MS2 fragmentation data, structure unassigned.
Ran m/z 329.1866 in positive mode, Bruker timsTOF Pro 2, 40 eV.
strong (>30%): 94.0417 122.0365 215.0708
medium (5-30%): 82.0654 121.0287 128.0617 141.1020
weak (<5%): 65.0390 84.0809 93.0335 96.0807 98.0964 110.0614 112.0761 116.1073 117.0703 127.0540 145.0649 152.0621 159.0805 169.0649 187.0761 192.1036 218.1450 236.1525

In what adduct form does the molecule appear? [M+H]+. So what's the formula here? C19H24N2O3. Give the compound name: methyl({1-[5-methyl-4-(phenoxymethyl)furan-2-carbonyl]pyrrolidin-3-yl}methyl)amine. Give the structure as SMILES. CNCC1CCN(C(=O)c2cc(COc3ccccc3)c(C)o2)C1.
